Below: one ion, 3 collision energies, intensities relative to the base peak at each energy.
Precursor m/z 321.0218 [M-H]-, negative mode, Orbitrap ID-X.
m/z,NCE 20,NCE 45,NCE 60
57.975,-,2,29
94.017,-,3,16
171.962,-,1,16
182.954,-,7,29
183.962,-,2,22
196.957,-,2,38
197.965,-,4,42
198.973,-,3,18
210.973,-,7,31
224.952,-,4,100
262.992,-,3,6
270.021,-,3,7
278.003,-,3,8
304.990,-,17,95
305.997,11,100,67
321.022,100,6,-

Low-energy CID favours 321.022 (C13H10ClN4O2S-), whereas high-energy CID favours 224.952 (C8H2ClN2O2S-).
Question: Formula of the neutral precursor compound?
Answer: C13H11ClN4O2S
Question: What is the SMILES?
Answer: COc1ccc(Cl)c2sc(NC(=O)c3ccnn3C)nc12
